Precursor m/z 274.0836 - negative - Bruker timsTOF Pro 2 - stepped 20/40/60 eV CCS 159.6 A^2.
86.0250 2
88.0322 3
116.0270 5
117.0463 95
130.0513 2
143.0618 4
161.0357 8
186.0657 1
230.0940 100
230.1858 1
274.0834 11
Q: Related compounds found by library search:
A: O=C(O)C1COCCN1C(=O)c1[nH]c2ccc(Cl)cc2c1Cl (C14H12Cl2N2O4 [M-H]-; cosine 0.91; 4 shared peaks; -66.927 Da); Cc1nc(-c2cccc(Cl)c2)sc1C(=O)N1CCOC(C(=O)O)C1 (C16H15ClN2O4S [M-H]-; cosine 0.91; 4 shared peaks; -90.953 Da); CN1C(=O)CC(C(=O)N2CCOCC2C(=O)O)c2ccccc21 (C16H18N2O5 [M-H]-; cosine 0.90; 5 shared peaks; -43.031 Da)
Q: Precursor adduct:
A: [M-H]-
Q: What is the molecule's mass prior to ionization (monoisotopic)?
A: 275.0906
Q: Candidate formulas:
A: C13H13N3O4 (+1.0 ppm), C11H18NO5P (-5.0 ppm), C7H15F2N3O6 (-7.3 ppm), C7H18ClN3O6 (+9.0 ppm); 29 CHNOPSFCl formulas within 10 ppm
Q: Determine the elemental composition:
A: C13H13N3O4
Q: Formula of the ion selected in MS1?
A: C13H12N3O4-
Q: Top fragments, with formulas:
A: 230.0940 C12H12N3O2-, 117.0463 C7H5N2-
Q: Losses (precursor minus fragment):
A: CO2 (carbon dioxide) to 230.0940
Q: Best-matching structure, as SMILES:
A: O=C(O)C1COCCN1C(=O)c1n[nH]c2ccccc12
Q: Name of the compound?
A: 4-(1H-indazole-3-carbonyl)morpholine-3-carboxylic acid
